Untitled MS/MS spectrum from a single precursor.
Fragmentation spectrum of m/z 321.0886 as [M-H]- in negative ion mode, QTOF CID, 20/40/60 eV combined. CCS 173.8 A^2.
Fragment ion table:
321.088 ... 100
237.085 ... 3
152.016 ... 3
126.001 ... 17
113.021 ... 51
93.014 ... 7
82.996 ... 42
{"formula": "C16H16F2N2OS", "smiles": "CN1CCC(NC(=O)c2ccsc2)C1c1ccc(F)c(F)c1"}
